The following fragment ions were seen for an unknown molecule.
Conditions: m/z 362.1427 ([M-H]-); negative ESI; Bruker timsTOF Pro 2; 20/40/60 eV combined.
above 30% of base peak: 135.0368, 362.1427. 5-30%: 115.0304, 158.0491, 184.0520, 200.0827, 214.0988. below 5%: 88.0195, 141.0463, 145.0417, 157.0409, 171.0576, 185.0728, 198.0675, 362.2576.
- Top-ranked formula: C20H18FN5O
- Inferred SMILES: N#Cc1ccc(N2CCN(Cc3nc4ccccc4c(=O)[nH]3)CC2)c(F)c1
